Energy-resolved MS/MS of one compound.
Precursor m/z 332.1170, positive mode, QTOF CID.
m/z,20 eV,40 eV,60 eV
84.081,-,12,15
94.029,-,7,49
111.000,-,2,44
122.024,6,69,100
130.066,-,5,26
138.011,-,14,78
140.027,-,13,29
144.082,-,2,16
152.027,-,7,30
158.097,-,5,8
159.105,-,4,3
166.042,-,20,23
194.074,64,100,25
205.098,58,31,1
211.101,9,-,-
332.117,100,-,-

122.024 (C6H4NO2+) becomes the base peak at high energy, while 332.117 (C17H19ClN3O2+) holds that role at low energy.
ADDUCT: [M+H]+
FRAGMENTS: 205.098 C11H13N2O2+, 194.074 C11H13ClN+, 166.042 C9H9ClN+, 152.027 C8H7ClN+, 144.082 C10H10N+, 140.027 C7H7ClN+, 138.011 C7H5ClN+, 130.066 C9H8N+
FORMULA: C17H18ClN3O2
SMILES: O=C(NC1CCCN(c2ccccc2Cl)C1)c1ccc(O)nc1
NAME: N-[1-(2-chlorophenyl)piperidin-3-yl]-6-hydroxypyridine-3-carboxamide
